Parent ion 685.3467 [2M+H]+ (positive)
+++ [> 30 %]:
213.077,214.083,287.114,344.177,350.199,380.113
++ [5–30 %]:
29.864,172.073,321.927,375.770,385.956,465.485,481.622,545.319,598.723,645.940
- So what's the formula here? C18H22N4O3
- DBE: 10
- Give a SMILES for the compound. c1cccc2c1N(C(=O)c1ncn(C(C)(C)C)n1)C(CC(=O)OC)C2
- Annotated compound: methyl 2-[1-(1-tert-butyl-1H-1,2,4-triazole-3-carbonyl)-2,3-dihydro-1H-indol-2-yl]acetate
- Instrument: Bruker timsTOF Pro 2
- Which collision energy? stepped 20/40/60 eV
- CCS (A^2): 258.5
